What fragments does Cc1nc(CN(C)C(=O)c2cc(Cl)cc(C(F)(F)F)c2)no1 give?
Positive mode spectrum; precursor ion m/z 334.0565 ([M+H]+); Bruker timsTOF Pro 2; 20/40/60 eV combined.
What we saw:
144.019[4],178.988[62] C7H3ClF3+,206.983[100] C8H3ClF3O+,250.025[5] C10H8ClF3NO+,292.046[13] C11H10ClF3N3O+,334.057[5] C13H12ClF3N3O2+
CCS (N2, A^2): 172.7
